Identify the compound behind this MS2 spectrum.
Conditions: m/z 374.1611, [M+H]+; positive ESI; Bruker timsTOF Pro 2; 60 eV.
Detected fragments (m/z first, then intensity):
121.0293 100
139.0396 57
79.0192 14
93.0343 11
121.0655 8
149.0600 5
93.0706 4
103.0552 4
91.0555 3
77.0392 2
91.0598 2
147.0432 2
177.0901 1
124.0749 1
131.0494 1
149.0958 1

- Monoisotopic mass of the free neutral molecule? 373.1525
- What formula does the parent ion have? C20H24NO6+
- Determine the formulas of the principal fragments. 139.0396 C7H7O3+, 121.0655 C8H9O+, 121.0293 C7H5O2+, 93.0343 C6H5O+, 79.0192 C5H3O+
- The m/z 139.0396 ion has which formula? C7H7O3+
- Which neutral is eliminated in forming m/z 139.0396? C13H17NO3
- Informative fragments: 91.0555 = benzyl/tropylium, 77.0392 = phenyl
- Identify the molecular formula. C20H23NO6
- Compute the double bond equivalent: 10
- Which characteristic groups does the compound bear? carboxylic acid, amide, benzene ring, furan
- Translate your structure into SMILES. CCOc1ccc2c(c1)CC(C(=O)N(C)Cc1cc(C(=O)O)c(C)o1)CO2
